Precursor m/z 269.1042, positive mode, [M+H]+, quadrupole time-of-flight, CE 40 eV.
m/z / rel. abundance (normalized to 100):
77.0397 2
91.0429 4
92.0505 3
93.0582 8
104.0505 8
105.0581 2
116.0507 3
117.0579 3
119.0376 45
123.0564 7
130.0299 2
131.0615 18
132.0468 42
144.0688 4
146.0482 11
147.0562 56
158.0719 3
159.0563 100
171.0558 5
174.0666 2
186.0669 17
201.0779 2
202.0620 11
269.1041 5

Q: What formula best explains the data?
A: C14H12N4O2
Q: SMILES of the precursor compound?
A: O=c1nc2cccccc-2n1Cc1noc(C2CC2)n1
